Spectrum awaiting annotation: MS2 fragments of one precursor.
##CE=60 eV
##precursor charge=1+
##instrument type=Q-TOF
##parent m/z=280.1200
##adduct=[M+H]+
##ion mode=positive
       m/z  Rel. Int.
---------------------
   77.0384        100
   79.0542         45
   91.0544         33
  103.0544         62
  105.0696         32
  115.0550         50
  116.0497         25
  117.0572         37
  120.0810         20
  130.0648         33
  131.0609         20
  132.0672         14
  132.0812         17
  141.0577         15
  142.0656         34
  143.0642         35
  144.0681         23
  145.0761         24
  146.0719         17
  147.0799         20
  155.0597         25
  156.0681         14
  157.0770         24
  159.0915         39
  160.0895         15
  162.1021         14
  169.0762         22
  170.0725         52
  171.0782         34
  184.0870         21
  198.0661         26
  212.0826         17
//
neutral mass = 279.1120
precursor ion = C15H14N5O+
fragments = 103.0544 C8H7+, 91.0544 C7H7+, 77.0384 C6H5+
diagnostic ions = 77.0384 = phenyl
formula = C15H13N5O
rdbe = 12
smiles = Cc1cc(C)cc(-n2ncc3c(=O)n(CC#N)cnc32)c1
